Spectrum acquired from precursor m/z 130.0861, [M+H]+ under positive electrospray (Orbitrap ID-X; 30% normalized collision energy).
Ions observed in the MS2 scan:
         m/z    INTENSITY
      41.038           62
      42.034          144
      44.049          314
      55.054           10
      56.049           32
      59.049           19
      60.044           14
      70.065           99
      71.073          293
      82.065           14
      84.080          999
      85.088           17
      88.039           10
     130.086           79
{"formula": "C6H11NO2", "smiles": "CN(CC(=O)O)C1CC1"}
